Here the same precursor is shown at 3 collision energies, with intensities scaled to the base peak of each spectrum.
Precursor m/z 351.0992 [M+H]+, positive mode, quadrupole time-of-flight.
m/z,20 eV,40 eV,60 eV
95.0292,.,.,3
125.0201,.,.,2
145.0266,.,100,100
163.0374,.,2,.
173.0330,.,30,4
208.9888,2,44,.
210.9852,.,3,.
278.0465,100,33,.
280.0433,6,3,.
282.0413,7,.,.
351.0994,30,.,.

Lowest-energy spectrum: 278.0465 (C11H11F3NO2S+) on top. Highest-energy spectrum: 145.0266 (C7H4F3+) on top.
formula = C14H17F3N2O3S
smiles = CN(C)C(=O)C1CCCN1S(=O)(=O)c1cccc(C(F)(F)F)c1
name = N,N-dimethyl-1-[3-(trifluoromethyl)benzenesulfonyl]pyrrolidine-2-carboxamide
